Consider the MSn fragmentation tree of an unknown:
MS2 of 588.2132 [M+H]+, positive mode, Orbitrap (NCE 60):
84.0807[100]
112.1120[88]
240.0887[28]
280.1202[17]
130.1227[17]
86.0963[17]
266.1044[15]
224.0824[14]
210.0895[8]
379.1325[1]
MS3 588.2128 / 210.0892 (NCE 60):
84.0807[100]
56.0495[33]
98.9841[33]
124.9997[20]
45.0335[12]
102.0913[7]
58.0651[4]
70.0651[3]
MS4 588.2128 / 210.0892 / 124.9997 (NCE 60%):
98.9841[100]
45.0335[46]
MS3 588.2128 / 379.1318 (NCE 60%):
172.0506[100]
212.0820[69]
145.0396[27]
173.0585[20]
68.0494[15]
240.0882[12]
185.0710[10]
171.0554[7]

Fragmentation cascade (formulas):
C26H32FN7O6P+, minus C19H15FN6O2 gives C7H17NO4P+, minus C5H11N gives C2H6O4P+
Q: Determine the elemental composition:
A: C26H31FN7O6P
Q: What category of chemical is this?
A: Diazanaphthalenes / Benzodiazines
Q: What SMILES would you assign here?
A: CCN(CCCOc1ccc2c(Nc3cc(CC(=O)Nc4cccc(F)c4)[nH]n3)ncnc2c1)CCOP(=O)(O)O
Q: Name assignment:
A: Barasertib
